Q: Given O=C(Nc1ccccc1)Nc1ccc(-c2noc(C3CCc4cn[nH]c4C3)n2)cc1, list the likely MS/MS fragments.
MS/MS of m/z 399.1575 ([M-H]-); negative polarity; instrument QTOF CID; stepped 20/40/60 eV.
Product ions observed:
Dominant (>30%) at m/z 119.061 [C7H7N2-].
Intermediate (5-30%) at m/z 131.049; 132.056 [C7H6N3-]; 280.121 [C15H14N5O-].
Minor (<5%) at m/z 92.050 [C6H6N-]; 117.045 [C7H5N2-]; 306.101 [C16H12N5O2-].
Ion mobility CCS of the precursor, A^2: 223.5
